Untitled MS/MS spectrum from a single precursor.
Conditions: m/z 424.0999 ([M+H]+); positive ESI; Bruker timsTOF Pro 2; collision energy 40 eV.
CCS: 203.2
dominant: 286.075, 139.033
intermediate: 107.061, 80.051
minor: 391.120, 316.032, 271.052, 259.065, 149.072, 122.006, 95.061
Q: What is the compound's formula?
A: C21H18ClN5OS
Q: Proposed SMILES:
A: COc1ccc(-c2nnc(SCc3cccc(N)n3)n2-c2ccc(Cl)cc2)cc1
